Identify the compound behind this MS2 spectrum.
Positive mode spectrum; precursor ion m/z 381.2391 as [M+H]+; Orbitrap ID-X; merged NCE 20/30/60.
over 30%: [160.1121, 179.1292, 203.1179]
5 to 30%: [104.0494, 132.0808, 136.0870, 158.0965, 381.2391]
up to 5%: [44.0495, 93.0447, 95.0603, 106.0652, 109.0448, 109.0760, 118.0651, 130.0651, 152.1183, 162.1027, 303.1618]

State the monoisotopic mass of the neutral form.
380.2325
Which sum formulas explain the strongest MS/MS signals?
203.1179 C12H15N2O+, 179.1292 C9H15N4+, 160.1121 C11H14N+
Identify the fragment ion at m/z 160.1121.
C11H14N+
Seeing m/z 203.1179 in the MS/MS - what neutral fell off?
C9H14N4
Formula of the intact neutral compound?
C21H28N6O
Which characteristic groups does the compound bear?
aniline nitrogen; urea; benzene ring; piperidine; piperazine; pyrimidine
Propose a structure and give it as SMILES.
C1CC(NC(=O)N2CCN(c3ccnc(C)n3)CC2)CN(c2ccccc2)C1
